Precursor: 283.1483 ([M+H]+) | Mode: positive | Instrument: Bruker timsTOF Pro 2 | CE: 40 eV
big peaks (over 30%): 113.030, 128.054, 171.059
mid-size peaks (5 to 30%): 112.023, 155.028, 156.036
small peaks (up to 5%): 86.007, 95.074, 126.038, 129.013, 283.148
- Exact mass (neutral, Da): 282.1402
- Proposed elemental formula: C14H22N2O2S
- Which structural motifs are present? amide; thiazole
- Annotation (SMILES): CCC1(NC(=O)c2cnc(C(C)C)s2)CCOCC1
